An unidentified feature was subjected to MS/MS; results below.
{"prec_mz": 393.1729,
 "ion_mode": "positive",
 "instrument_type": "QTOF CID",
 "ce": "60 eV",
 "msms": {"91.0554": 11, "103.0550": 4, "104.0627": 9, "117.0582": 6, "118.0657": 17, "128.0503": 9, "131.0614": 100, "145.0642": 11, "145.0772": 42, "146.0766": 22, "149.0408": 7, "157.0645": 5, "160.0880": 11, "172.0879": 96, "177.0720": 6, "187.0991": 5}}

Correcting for [M+H]+, the parent compound comes out at 393.1729 - 1.0073 = 392.1656 Da.
formula_candidates=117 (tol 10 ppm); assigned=C22H21FN4O2; error=+2.0 ppm; rdbe=14
Major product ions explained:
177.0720 C11H10FO+, loss of C11H12N4O
157.0645 C11H9O+, loss of C11H13FN4O
149.0408 C9H6FO+, loss of C13H16N4O
145.0642 C10H9O+, loss of C12H13FN4O
What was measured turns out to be CC(NC(=O)C1CC12CCOc1ccc(F)cc12)c1ccc(-n2cncn2)cc1, i.e. C22H21FN4O2.
